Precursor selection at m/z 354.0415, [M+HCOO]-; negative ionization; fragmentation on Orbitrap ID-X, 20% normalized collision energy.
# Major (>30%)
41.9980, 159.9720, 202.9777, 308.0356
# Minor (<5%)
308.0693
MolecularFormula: C14H13Cl2N3O. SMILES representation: O=C(NCCc1ccncc1)Nc1ccc(Cl)c(Cl)c1.
